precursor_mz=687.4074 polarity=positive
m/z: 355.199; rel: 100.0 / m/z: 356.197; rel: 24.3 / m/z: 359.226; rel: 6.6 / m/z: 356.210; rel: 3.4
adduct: [2M+Na]+
neutral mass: 332.2100
formula: C19H28N2O3
precursor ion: C38H56N4NaO6+
instrument: Bruker timsTOF Pro 2
collision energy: 40 eV
ccs: 261.0
